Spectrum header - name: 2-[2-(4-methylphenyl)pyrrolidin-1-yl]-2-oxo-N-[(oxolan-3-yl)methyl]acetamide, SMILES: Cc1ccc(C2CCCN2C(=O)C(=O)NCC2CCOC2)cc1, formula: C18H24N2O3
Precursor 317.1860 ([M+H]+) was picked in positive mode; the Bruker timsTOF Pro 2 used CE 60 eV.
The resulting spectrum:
77.0387:91[C6H5+] 79.0543:101[C6H7+] 83.0500:70[C5H7O+] 91.0545:250[C7H7+] 103.0546:89[C8H7+] 105.0701:999[C8H9+] 115.0545:324[C9H7+] 116.0620:43[C9H8+] 117.0700:246[C9H9+] 127.0548:51[C10H7+] 128.0627:232[C10H8+] 129.0700:396[C10H9+] 130.0780:590[C10H10+] 143.0874:79[C11H11+] 145.1006:165[C11H13+]
Collision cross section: 171.6
